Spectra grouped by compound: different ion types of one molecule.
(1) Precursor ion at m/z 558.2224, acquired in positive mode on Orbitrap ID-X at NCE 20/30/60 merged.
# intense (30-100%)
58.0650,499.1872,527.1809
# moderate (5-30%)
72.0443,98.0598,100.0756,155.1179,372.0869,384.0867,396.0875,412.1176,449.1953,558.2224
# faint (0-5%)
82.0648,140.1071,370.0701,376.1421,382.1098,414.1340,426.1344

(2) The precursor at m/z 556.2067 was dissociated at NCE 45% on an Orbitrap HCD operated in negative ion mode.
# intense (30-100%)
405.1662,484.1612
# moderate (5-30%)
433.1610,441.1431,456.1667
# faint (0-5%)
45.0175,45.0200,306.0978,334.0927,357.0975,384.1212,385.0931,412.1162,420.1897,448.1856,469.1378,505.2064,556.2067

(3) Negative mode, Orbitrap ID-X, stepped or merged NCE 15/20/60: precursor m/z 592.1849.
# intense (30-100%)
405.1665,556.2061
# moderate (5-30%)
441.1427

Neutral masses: 557.2151 from 558.2224 as [M+H]+, 557.2140 from 556.2067 as [M-H]-, 557.2155 from 592.1849 as [M+Cl]-.
What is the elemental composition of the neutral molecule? C26H32ClN7O5
Label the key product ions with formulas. from the [M+Cl]- precursor, 556.2061 C26H31ClN7O5-
Connectivity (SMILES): CNC(=O)COc1cc2cc(Nc3nc(N4CCC(C(=O)N(C)C)CC4)ncc3Cl)cc(OC)c2n(C)c1=O
